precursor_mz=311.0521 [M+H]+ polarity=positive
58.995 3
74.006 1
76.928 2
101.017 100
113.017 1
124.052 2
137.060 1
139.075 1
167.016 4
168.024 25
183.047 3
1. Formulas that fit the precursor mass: C11H14ClF2N2O2P (-0.4 ppm), C13H14N2O3S2 (+0.8 ppm), C15H9F3O4 (-1.5 ppm), C12H16ClFO4S (+2.1 ppm), C11H15ClO8 (-2.3 ppm); 42 CHNOPSFCl formulas within 5 ppm
2. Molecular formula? C13H14N2O3S2
3. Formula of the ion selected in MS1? C13H15N2O3S2+
4. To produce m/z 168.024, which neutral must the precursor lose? C5H7N2OS
5. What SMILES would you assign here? COc1cccc(SCC(=O)Nc2nccs2)c1OC
6. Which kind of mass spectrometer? Orbitrap ID-X
7. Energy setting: NCE 60%
